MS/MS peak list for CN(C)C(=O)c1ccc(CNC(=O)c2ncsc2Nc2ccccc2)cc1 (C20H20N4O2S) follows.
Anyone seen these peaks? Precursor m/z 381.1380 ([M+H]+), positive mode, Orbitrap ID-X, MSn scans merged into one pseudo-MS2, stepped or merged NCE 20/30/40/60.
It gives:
**Abundant [> 30 %]** 90.046 105.070 118.041 134.096 162.091 203.027
**Less abundant [5–30 %]** 63.023 65.039 89.039 91.054 95.049 103.054 106.065 114.034 118.065 131.049 134.060 169.040 179.118 336.080
